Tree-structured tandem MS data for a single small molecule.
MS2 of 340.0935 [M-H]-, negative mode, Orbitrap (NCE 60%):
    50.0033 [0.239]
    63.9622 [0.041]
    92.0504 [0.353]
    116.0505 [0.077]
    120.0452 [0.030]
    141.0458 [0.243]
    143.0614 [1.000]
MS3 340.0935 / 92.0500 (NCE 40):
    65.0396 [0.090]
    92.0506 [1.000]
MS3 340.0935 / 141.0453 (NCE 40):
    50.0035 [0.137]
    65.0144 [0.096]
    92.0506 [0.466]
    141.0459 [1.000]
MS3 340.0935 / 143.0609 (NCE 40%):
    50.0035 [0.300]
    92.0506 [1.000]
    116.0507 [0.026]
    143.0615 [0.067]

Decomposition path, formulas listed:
C15H16F2N3O2S-, minus C9H10F2N2O2S gives C6H6N-
C15H16F2N3O2S-, minus C6H11F2NO2S gives C9H5N2-
C15H16F2N3O2S-, minus C6H9F2NO2S gives C9H7N2-
What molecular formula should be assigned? C15H17F2N3O2S
Putative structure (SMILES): n1cc(S(=O)(=O)NC2CCC(F)(F)CC2)cn1-c1ccccc1
